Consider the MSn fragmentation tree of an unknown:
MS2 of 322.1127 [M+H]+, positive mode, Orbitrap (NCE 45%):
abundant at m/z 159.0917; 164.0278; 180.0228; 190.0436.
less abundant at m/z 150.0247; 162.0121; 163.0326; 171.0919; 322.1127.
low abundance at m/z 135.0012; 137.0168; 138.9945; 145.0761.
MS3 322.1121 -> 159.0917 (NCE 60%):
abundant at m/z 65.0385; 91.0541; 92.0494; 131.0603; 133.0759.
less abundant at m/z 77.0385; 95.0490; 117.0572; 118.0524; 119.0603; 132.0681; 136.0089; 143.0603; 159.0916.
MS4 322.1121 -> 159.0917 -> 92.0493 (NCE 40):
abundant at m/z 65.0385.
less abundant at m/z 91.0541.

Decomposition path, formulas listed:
C17H16N5S+ -(C7H5N3S)-> C10H11N2+
Proposed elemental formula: C17H15N5S
Please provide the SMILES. Cc1nc2ccccc2n1C1CN(c2nc3cnccc3s2)C1
